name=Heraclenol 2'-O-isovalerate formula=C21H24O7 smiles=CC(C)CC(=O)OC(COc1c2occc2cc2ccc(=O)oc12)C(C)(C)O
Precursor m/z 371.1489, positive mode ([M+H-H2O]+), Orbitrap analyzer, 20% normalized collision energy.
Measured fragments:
269.0809 999
241.0860 192
201.0182 187
203.0340 186
227.0704 140
85.0647 113
199.0753 106
287.0916 100
169.1224 90
57.0698 37
199.0391 36
